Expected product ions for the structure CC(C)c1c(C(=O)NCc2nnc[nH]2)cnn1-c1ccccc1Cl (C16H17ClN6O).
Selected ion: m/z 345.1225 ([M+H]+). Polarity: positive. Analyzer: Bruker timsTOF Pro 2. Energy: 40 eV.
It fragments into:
ions <- data.frame(mz = c(138.0106, 156.0774, 178.0405, 183.0915, 192.0565, 194.0839, 197.0711, 203.0371, 204.0448, 205.0169, 211.0865, 212.0940, 219.0689, 229.0527, 231.0320, 232.0390, 247.0640),
  intensity = c(0.02, 0.03, 0.03, 0.06, 0.02, 0.05, 0.09, 0.03, 0.03, 0.02, 0.05, 0.02, 0.07, 0.04, 0.06, 0.07, 1.00),
  ion = c(NA, NA, NA, "C12H11N2+", NA, "C13H10N2+", "C12H9N2O+", "C11H8ClN2+", NA, "C10H6ClN2O+", "C13H11N2O+", NA, "C12H12ClN2+", "C13H10ClN2+", "C12H8ClN2O+", NA, "C13H12ClN2O+"))
CCS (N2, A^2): 184.1
